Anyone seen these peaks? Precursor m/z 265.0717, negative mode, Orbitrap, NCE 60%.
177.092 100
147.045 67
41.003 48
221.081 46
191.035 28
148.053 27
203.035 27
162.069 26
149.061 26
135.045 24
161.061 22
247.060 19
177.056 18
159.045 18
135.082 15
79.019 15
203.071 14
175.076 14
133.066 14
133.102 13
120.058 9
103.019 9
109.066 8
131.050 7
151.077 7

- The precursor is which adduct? [M-H]-
- Candidate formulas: C13H14O6 (-0.2 ppm), C11H16F2O3S (+0.6 ppm), C11H14ClF3N2 (-2.9 ppm), C14H15FO2S (+4.9 ppm); 14 CHNOPSFCl formulas within 5 ppm
- Proposed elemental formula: C13H14O6
- What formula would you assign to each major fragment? 221.081 C12H13O4-, 203.035 C11H7O4-, 191.035 C10H7O4-, 177.092 C11H13O2-, 162.069 C10H10O2-, 148.053 C9H8O2-, 147.045 C9H7O2-, 41.003 C2HO-
- Which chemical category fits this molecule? Benzenoids > Benzene and substituted derivatives > Benzoic acids and derivatives
- SMILES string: Cc1c(O)c(C(=O)O)c(O)c2c1C(C)C(C)OC2=O
- Compound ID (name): Dihydrocitrinone
